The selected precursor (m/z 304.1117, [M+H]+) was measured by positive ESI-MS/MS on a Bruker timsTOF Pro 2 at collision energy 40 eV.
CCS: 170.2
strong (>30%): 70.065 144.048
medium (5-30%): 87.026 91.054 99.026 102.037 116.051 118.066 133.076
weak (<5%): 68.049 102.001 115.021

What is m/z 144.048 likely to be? C6H10NOS+. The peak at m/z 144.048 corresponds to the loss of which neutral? C9H8N2O. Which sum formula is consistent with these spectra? C15H17N3O2S. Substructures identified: amide; thioether; benzene ring. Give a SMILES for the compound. C=CCNC(=O)CSCc1nc(-c2ccccc2C)no1.
